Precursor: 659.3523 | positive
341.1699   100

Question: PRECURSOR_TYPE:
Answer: [2M+Na]+
Question: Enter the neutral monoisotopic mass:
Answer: 318.1804
Question: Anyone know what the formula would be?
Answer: C15H22N6O2
Question: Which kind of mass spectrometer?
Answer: Bruker timsTOF Pro 2
Question: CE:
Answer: 20/40/60 eV combined
Question: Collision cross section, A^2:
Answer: 245.3
